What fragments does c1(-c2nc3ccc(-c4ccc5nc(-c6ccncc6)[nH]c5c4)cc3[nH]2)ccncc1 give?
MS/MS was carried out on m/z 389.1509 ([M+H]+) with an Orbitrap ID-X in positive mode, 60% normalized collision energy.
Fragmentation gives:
m/z:389.1511; rel:100; id:C24H17N6+ / m/z:362.1401; rel:3 / m/z:311.1164; rel:2; id:C19H13N5+ / m/z:285.1140; rel:39 / m/z:284.1064; rel:11 / m/z:283.0983; rel:3 / m/z:258.1029; rel:37 / m/z:245.0947; rel:3 / m/z:207.0790; rel:3 / m/z:195.0794; rel:14; id:C12H9N3+ / m/z:194.0716; rel:3; id:C12H8N3+ / m/z:181.0763; rel:25 / m/z:154.0652; rel:23 / m/z:91.0542; rel:4.
